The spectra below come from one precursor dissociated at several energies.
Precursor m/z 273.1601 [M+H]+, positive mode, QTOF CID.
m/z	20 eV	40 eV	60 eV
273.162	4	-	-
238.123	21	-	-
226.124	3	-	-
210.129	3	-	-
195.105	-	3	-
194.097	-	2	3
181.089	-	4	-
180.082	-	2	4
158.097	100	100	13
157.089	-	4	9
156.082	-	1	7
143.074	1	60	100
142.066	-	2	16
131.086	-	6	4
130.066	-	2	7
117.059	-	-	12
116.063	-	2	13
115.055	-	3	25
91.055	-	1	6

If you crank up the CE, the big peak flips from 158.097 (C11H12N+) to 143.074 (C10H9N+).
1. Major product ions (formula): 238.123 C16H16NO+, 158.097 C11H12N+, 143.074 C10H9N+, 142.066 C10H8N+, 117.059 C8H7N+, 115.055 C9H7+
2. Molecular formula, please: C16H20N2O2
3. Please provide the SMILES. Cc1cccc2c(CCNC(=O)C3(O)CCC3)c[nH]c12
4. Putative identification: 1-hydroxy-N-[2-(7-methyl-1H-indol-3-yl)ethyl]cyclobutane-1-carboxamide
